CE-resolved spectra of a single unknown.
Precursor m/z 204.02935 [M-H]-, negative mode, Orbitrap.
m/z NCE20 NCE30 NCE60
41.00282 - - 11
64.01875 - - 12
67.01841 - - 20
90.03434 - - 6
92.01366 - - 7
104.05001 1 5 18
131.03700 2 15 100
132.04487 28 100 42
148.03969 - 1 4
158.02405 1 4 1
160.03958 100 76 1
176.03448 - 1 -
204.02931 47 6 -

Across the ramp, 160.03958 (C9H6NO2-) is the base peak at the low end and 131.03700 (C8H5NO-) at the high end.
1. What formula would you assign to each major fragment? 160.03958 C9H6NO2-; 132.04487 C8H6NO-; 131.03700 C8H5NO-; 67.01841 C4H3O-; 64.01875 C4H2N-
2. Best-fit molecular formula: C10H7NO4
3. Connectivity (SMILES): o1cccc1-c1ccc(C(=O)O)c(=O)[nH]1
